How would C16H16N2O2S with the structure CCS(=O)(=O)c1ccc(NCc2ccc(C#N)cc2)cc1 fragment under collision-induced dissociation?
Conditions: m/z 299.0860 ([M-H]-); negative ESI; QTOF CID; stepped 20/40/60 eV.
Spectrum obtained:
strong (>30%): 102.034 [C7H4N-] 299.086 [C16H15N2O2S-]
medium (5-30%): 206.084 [C14H10N2-] 221.072 270.047 [C14H10N2O2S-]
Collision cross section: 187.1
